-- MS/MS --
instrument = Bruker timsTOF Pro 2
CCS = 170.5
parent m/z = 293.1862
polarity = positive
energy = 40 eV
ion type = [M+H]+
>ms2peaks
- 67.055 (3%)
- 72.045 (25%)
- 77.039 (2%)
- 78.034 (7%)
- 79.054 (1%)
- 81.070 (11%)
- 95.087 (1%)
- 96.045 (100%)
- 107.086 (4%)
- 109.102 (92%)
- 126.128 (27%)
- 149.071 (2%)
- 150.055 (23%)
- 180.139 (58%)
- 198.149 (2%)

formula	C16H24N2O3
smiles	c1cccn(CCC(=O)NC2(CO)CCCC2(C)C)c1=O
